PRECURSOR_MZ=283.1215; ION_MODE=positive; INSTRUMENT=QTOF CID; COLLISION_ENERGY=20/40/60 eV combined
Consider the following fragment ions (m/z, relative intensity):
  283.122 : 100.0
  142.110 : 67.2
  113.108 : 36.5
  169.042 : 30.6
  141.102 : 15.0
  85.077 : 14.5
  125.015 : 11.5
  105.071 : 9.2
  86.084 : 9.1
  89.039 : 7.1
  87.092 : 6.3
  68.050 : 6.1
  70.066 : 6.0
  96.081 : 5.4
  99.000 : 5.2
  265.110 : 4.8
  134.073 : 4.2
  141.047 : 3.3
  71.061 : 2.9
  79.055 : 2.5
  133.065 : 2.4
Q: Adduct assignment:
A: [M+H]+
Q: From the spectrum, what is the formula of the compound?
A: C14H19ClN2O2
Q: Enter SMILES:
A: Cc1ccc(Cl)c(OC(C)C(=O)N2CCC(N)C2)c1
Q: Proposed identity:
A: 1-(3-aminopyrrolidin-1-yl)-2-(2-chloro-5-methylphenoxy)propan-1-one
